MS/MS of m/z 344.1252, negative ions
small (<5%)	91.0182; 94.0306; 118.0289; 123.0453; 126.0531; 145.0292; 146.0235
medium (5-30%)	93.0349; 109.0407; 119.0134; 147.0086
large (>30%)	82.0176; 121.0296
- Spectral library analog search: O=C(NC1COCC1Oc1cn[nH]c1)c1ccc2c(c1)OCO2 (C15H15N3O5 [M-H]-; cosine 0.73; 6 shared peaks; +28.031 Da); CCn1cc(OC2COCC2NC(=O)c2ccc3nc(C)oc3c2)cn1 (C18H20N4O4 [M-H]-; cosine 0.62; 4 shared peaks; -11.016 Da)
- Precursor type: [M-H]-
- Which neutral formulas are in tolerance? C17H19N3O5 (0.0 ppm), C15H21F2N3O2S (+0.6 ppm), C10H22ClF2N7S (+3.1 ppm), C20H21ClFNO (+8.4 ppm); 65 CHNOPSFCl formulas within 10 ppm
- Determine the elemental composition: C17H19N3O5
- Can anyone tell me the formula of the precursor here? C17H18N3O5-
- Interpreted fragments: 147.0086 C8H3O3-, 121.0296 C7H5O2-, 109.0407 C5H5N2O-, 93.0349 C6H5O-, 82.0176 C3H2N2O-
- Which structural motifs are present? amide; benzene ring; pyrazole
- Name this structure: 2-(2,3-dihydro-1,4-benzodioxin-6-yl)-N-[(3S,4S)-4-(1H-pyrazol-4-yloxy)oxolan-3-yl]acetamide
- Compound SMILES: O=C(Cc1ccc2c(c1)OCCO2)NC1COCC1Oc1cn[nH]c1
- Which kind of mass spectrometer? Bruker timsTOF Pro 2
- Which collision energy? 60 eV
- Collision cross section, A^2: 176.6
